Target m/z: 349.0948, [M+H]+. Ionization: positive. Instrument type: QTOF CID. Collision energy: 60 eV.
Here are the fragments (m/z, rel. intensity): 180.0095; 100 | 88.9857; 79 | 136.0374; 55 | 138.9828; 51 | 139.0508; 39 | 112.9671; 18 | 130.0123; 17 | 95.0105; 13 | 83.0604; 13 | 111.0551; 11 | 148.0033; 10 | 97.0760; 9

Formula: C13H15F3N4O2S
Smiles: Cc1nc(C(F)(F)F)c(CN2CCN3C(=O)C(=O)NCC3C2)s1
